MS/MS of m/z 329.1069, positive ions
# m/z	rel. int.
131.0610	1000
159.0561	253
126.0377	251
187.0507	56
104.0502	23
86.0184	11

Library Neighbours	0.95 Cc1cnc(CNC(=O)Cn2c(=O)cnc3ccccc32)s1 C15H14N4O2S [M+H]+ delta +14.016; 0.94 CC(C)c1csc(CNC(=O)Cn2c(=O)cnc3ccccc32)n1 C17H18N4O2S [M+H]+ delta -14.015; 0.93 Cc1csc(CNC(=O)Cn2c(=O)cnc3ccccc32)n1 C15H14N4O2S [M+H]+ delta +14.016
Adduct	[M+H]+
Candidate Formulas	C16H16N4O2S (+0.7 ppm), C9H19ClFN6O2P (+5.1 ppm), C8H21ClN8S2 (-7.0 ppm); 70 CHNOPSFCl formulas within 10 ppm
Formula	C16H16N4O2S
Rdbe	11
Smiles	c1cccc2c1ncc(=O)n2CC(=O)NCc1nc(C)c(C)s1
Instrument	Bruker timsTOF Pro 2
Collision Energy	40 eV
Ccs	173.1
